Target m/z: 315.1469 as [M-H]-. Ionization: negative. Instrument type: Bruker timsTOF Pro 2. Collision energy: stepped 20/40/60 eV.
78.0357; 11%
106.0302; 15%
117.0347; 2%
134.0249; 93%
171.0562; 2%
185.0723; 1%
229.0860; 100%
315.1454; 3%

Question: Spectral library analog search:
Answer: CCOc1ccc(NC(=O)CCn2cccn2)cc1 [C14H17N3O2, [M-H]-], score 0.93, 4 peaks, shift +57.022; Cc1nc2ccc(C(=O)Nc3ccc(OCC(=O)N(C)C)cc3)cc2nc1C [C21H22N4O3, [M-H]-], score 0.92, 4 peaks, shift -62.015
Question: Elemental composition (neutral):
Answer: C16H20N4O3
Question: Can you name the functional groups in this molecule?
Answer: amide, benzene ring, pyrazole
Question: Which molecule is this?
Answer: N-{4-[(dimethylcarbamoyl)methoxy]phenyl}-3-(1H-pyrazol-1-yl)propanamide
Question: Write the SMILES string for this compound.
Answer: CN(C)C(=O)COc1ccc(NC(=O)CCn2cccn2)cc1
